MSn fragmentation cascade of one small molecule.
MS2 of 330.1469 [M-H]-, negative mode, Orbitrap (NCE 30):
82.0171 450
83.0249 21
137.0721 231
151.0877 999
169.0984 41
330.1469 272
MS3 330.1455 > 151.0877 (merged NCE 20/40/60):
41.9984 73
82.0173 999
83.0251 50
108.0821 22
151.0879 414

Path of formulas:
C17H20N3O4- -(C9H9NO3)-> C8H11N2O-
{"formula": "C17H21N3O4", "smiles": "COc1cc(NC(=O)Cn2cnc(C(C)C)cc2=O)cc(OC)c1"}
